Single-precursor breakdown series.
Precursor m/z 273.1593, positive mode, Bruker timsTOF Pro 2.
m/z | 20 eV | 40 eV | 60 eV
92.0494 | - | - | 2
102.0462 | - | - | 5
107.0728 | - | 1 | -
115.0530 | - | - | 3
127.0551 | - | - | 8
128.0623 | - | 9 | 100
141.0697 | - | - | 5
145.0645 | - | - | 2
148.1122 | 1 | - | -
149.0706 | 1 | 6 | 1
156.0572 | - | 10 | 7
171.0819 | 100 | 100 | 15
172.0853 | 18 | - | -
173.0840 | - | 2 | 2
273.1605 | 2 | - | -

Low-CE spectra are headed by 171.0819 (C12H11O+); high-CE spectra are headed by 128.0623 (C10H8+).
Adduct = [M+H]+
Fragments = 171.0819 C12H11O+; 156.0572 C11H8O+; 128.0623 C10H8+
Formula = C16H20N2O2
Smiles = COc1ccc2cc(CN(C)CCC(N)=O)ccc2c1
Name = 3-{[(6-methoxynaphthalen-2-yl)methyl](methyl)amino}propanamide
